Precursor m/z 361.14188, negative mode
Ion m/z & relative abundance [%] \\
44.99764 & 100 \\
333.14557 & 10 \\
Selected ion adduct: [M+HCOO]-. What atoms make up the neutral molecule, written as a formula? C18H16N6. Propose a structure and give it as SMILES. Cc1nc2ccccc2n1C1CN(c2ncnc3ncccc23)C1. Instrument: Orbitrap ID-X. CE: NCE 15.
